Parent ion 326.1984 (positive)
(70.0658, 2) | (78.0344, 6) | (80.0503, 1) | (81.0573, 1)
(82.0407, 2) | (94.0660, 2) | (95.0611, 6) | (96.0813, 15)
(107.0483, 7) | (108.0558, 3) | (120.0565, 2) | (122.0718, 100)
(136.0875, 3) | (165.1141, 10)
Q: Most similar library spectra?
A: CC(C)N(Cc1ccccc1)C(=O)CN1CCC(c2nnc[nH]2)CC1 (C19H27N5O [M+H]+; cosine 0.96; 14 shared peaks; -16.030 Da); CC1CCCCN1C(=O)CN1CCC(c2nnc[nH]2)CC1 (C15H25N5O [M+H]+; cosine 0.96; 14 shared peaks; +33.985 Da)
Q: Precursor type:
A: [M+H]+
Q: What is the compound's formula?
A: C18H23N5O
Q: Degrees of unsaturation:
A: 10
Q: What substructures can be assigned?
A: amide; tertiary amine; benzene ring; piperidine
Q: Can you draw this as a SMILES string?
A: CC1Cc2ccccc2N1C(=O)CN1CCC(c2nnc[nH]2)CC1
Q: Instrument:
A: Bruker timsTOF Pro 2
Q: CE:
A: 60 eV
Q: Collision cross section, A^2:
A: 184.9
